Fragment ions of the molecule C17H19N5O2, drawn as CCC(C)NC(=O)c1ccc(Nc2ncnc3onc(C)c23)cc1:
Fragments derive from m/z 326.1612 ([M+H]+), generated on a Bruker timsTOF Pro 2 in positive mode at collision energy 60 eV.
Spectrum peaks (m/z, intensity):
peaks <- data.frame(mz = c(200.082, 183.056, 169.040, 156.064, 155.061, 145.040, 142.053, 116.050, 114.034, 107.025, 82.029),
  intensity = c(25.4, 24.8, 100.0, 32.9, 28.8, 41.3, 34.4, 33.3, 36.6, 39.3, 23.3),
  ann = c(NA, NA, NA, NA, "C10H7N2+", NA, "C9H6N2+", "C8H6N+", NA, NA, "C4H4NO+"))
